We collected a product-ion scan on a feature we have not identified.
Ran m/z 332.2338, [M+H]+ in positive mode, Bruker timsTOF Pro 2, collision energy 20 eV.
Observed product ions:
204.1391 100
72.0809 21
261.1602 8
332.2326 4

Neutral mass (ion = [M+H]+): 332.2338 - 1.0073 = 331.2265 Da.
Of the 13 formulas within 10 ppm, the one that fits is C19H29N3O2 (+1.6 ppm, RDBE 7).
Interpreting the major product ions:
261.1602 C15H21N2O2+, loss of pyrrolidine (C4H9N)
204.1391 C13H18NO+, loss of C6H12N2O
72.0809 C4H10N+, loss of C15H20N2O2
Bond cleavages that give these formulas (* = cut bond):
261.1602 *C(=O)CNC(=O)c1cccc(NC(C)C(C)C)c1C
204.1391 *C(=O)c1cccc(NC(C)C(C)C)c1C
72.0809 *N1CCCC1
Verdict: C(=O)(CNC(=O)c1cccc(NC(C)C(C)C)c1C)N1CCCC1 (formula C19H29N3O2).
